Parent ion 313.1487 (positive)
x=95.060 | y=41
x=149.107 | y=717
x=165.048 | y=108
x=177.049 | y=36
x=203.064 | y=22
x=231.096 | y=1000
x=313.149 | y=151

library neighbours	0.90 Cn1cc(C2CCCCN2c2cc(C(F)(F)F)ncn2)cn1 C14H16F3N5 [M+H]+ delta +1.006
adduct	[M+H]+
neutral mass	312.1409
formula	C17H20N4S
fragments	231.096 C13H15N2S+, 177.049 C9H9N2S+, 165.048 C8H9N2S+, 149.107 C9H13N2+, 95.060 C5H7N2+
rdbe	10
smiles	C1(c2cnn(C)c2)CCCCN1c1nc2c(C)cccc2s1
instrument	Orbitrap ID-X
collision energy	30% (normalized)
